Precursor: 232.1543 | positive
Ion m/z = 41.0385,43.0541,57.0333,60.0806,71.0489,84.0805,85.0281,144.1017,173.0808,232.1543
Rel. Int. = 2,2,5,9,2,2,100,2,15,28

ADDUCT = [M]+
FORMULA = C11H22NO4+
NEUTRAL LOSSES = C3H9N (trimethylamine) to 173.0808
DIAGNOSTIC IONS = 85.0281 = acylcarnitine marker; 60.0806 = protonated trimethylamine
CLASS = Lipids and lipid-like molecules > Fatty Acyls > Fatty acid esters
NP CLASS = Fatty acids; Fatty esters
SMILES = CCCC(=O)OC(CC(=O)O)C[N+](C)(C)C
NAME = O-Butanoylcarnitine
REPORTED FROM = Homo sapiens, Caenorhabditis elegans
INSTRUMENT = Orbitrap ID-X, MSn scans merged into one pseudo-MS2
COLLISION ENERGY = stepped or merged NCE 20/30/40/60
